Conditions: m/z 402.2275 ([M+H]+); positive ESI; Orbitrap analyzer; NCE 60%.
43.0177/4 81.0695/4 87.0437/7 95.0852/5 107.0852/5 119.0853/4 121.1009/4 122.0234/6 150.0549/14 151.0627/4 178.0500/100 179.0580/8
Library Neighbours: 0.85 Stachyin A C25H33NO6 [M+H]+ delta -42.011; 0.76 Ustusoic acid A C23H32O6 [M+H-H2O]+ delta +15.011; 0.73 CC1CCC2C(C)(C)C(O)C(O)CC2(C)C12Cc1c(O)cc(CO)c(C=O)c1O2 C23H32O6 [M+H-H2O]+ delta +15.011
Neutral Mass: 401.2202
Candidate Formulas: C23H31NO5 (0.0 ppm), C14H33F2N7S2 (-1.2 ppm), C17H32N5O4P (+2.6 ppm), C24H32FNOS (+3.4 ppm); 28 CHNOPSFCl formulas within 5 ppm
Formula: C23H31NO5
Precursor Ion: C23H32NO5+
Fragments: 179.0580 C9H9NO3+, 178.0500 C9H8NO3+, 150.0549 C8H8NO2+, 122.0234 C6H4NO2+, 119.0853 C9H11+, 107.0852 C8H11+, 95.0852 C7H11+, 87.0437 C4H7O2+
Groups: lactam, phenol, alcohol, benzene ring
Smiles: CC1CCC2C(C)(C)C(O)C(O)CC2(C)C12Cc1c(O)cc3c(c1O2)CNC3=O
Name: Chartarlactam J
